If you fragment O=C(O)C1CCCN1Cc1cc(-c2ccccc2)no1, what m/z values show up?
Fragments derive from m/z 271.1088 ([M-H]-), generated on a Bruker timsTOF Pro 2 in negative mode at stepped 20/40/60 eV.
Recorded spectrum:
ProductMz | norm. int. %
103.0550 | 3
106.0663 | 6
114.0552 | 100
122.0598 | 13
124.0768 | 60
150.0560 | 4
157.0752 | 9
158.0607 | 3
170.0578 | 5
182.0946 | 3
227.1211 | 5
271.1054 | 9
CCS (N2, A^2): 178.6
